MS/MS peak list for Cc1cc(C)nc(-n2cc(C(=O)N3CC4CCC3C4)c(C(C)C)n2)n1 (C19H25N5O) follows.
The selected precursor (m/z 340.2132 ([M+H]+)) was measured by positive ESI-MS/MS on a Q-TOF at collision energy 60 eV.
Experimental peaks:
large [30-100%] | 81.070 [C6H9+]; 107.061 [C6H7N2+]
medium [5-30%] | 79.054 [C6H7+]; 80.050 [C5H6N+]; 175.099 [C9H11N4+]; 201.114 [C11H13N4+]; 215.129 [C12H15N4+]; 243.124 [C13H15N4O+]
Collision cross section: 186.3
